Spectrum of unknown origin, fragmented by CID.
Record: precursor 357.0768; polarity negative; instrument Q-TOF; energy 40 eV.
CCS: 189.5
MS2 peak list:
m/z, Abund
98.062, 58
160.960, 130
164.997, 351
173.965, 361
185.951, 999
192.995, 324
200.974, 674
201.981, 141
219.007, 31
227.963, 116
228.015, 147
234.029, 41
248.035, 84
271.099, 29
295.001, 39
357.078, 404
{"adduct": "[M-H]-", "formula": "C16H20Cl2N2O3", "rdbe": "7", "smiles": "CC(C)(C(=O)NC1COc2c1ccc(Cl)c2Cl)N1CCOCC1"}
